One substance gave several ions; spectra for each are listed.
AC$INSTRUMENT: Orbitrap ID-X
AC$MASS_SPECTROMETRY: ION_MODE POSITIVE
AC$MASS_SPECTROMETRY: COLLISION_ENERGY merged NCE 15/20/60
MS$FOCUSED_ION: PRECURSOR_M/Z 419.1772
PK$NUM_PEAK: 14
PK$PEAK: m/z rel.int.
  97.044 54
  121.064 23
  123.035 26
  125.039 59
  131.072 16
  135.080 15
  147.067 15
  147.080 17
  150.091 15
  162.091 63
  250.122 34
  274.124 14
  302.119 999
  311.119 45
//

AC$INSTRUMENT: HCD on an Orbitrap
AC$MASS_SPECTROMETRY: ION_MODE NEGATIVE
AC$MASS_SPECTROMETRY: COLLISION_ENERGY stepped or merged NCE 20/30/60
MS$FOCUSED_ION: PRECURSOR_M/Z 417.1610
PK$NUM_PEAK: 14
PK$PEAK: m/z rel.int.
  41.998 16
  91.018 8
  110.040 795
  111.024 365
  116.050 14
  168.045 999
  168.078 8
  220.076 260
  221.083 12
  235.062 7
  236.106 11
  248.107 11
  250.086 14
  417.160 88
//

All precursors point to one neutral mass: 418.1699 from 419.1772 as [M+H]+, 418.1683 from 417.1610 as [M-H]-.
1. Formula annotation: C25H23FN2O3
2. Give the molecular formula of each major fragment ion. from the [M-H]- precursor, 220.076 C15H10NO-, 168.045 C11H6NO-
3. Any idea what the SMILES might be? COc1ccc(C(CNC(=O)COc2ccc(F)cc2)c2c[nH]c3ccccc23)cc1
